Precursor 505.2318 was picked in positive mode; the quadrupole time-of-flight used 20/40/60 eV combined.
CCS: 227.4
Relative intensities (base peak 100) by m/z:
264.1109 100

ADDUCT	[2M+Na]+
FORMULA	C14H15N3O
FRAGMENTS	264.1109 C14H15N3NaO+
